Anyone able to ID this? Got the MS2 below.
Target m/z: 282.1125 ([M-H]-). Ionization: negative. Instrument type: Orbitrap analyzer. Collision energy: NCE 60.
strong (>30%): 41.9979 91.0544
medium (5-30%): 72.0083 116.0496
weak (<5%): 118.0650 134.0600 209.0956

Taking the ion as [M-H]-, the neutral mass is 282.1125 + 1.0073 = 283.1198 Da.
Against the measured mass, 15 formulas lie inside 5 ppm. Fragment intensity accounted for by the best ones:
C11H18N5O2P -0.1 ppm, 100%
C10H14FN7O2 +1.7 ppm, 100%
C17H17NO3 -3.8 ppm, 100%
Candidate C17H17NO3 preferred (-3.8 ppm, RDBE 10); candidates such as C11H18N5O2P achieve the same coverage only with more heteroatom kinds.
Working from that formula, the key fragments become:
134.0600 C8H8NO-, loss of C9H8O2
116.0496 C8H6N-, loss of C9H10O3
91.0544 C7H7-, loss of C10H9NO3
72.0083 C2H2NO2-, loss of C15H14O
41.9979 CNO-, loss of C16H16O2; cyanate
Possible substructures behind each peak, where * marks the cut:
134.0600 *NC(=O)c1ccc(C)cc1
116.0496 *NC(*)Cc1ccccc1
72.0083 *NC(*)C(=O)O
Which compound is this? p-toluic-acid L-phenylalanine, C17H17NO3, SMILES Cc1ccc(C(=O)NC(Cc2ccccc2)C(=O)O)cc1.
